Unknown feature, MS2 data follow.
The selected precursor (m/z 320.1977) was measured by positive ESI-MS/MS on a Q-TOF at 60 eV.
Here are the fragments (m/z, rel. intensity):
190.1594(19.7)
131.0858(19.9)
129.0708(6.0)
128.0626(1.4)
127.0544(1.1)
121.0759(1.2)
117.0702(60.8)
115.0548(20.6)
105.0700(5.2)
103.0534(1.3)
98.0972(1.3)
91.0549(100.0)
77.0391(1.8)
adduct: [M+NH4]+
neutral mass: 302.1630
formula: C17H22N2O3
smiles: CCc1ncoc1C(=O)N(C)Cc1cc(C)c(OC)c(C)c1
